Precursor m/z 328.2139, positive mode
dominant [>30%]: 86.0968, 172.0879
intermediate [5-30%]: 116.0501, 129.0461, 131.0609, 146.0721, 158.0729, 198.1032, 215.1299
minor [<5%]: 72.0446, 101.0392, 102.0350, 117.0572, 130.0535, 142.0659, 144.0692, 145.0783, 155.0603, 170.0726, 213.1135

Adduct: [M+H]+
Candidate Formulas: C15H26FN5O2 (-1.3 ppm), C18H25N5O (+2.2 ppm), C12H27F2N5O3 (-4.8 ppm), C12H30ClN5O3 (+8.9 ppm); 17 CHNOPSFCl formulas within 10 ppm
Formula: C18H25N5O
Smiles: CC(C)N(C)CC(=O)N1CCN(c2nncc3ccccc23)CC1
Instrument: Bruker timsTOF Pro 2
Collision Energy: 60 eV
Ccs: 174.3
